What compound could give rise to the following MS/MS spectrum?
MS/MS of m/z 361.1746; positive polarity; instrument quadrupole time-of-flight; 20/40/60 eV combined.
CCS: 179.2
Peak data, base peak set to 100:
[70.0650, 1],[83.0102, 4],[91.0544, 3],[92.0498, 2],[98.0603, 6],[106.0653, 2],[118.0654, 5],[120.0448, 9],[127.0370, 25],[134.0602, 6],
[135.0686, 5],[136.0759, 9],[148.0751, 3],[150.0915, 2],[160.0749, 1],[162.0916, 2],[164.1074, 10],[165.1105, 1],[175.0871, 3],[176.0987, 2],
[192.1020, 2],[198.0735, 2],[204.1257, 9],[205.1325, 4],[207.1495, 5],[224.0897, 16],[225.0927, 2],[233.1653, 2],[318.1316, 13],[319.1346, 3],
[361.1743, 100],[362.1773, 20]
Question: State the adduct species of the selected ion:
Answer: [M+H]+
Question: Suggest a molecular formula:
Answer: C17H23F3N2O3
Question: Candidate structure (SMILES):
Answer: c1ccc(OCC)c(N2CCN(C(=O)C(C)OCC(F)(F)F)CC2)c1
